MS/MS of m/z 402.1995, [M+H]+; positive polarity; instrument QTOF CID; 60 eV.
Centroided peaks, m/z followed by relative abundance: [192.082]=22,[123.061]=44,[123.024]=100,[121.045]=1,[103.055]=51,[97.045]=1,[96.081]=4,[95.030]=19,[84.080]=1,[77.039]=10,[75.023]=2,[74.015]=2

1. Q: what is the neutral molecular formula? C22H25F2N3O2
2. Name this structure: 4-fluoro-N-[1-({[1-(4-fluorophenyl)ethyl]carbamoyl}methyl)piperidin-4-yl]benzamide
3. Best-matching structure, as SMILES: CC(NC(=O)CN1CCC(NC(=O)c2ccc(F)cc2)CC1)c1ccc(F)cc1
